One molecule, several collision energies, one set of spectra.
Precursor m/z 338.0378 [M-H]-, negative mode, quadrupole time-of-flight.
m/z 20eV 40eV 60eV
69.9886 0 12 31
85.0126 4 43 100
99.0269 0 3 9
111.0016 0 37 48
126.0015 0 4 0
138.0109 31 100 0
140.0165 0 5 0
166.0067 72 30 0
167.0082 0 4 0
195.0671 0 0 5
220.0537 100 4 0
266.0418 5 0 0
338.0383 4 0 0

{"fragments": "166.0067 C8H5ClNO-; 138.0109 C7H5ClN-; 111.0016 C4H3N2S-", "formula": "C14H14ClN3O3S", "smiles": "CCc1nnsc1C(=O)N(CC(=O)O)Cc1ccc(Cl)cc1"}
